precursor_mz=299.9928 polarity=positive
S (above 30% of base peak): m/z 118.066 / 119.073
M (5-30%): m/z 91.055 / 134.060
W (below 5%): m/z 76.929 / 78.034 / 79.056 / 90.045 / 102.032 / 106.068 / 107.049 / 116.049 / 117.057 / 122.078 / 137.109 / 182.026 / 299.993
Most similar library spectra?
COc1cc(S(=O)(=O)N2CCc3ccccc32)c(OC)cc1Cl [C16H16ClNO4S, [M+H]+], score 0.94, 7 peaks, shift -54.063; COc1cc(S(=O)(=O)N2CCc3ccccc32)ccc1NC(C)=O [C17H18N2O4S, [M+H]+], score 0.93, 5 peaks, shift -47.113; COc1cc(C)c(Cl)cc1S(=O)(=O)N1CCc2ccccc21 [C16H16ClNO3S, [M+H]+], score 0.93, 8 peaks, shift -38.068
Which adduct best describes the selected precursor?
[M+H]+
Which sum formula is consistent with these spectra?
C12H10ClNO2S2
How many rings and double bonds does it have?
8
Groups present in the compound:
aniline nitrogen, sulfonamide, benzene ring, thiophene, aryl chloride
Annotation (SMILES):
O=S(=O)(c1ccc(Cl)s1)N1CCc2ccccc21
MS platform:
Bruker timsTOF Pro 2
Collision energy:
stepped 20/40/60 eV
